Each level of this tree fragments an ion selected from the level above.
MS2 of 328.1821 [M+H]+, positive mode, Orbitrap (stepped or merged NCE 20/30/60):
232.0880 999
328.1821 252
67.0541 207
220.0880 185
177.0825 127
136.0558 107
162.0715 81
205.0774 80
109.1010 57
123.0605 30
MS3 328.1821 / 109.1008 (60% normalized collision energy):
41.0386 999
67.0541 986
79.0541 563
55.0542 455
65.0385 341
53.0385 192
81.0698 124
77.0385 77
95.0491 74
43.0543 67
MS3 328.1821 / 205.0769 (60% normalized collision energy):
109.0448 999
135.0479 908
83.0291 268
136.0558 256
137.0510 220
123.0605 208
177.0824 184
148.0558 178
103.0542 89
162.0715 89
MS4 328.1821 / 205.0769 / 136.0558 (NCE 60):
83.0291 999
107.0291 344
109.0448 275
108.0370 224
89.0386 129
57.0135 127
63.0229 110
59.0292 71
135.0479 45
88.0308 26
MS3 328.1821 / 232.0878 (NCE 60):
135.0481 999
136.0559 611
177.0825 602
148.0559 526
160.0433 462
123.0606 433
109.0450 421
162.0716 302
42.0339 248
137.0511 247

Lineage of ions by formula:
C19H23FN3O+, minus C11H10FN3O gives C8H13+
C19H23FN3O+, minus C8H13N gives C11H10FN2O+
C19H23FN3O+, minus C7H12 gives C12H11FN3O+
What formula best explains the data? C19H22FN3O
Report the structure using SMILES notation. Cc1ccc(-n2ccnc(NCCC3=CCCCC3)c2=O)cc1F
Can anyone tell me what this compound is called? 3-{[2-(cyclohex-1-en-1-yl)ethyl]amino}-1-(3-fluoro-4-methylphenyl)-1,2-dihydropyrazin-2-one
